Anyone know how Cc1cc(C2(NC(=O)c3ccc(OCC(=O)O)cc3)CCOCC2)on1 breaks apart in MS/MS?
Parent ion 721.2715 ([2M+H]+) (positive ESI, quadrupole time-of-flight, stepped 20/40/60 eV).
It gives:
361.1404   83; 196.0602   61; 179.0341   78; 166.0867   100; 138.0916   5; 136.0775   5; 107.0518   3
Collision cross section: 254.7
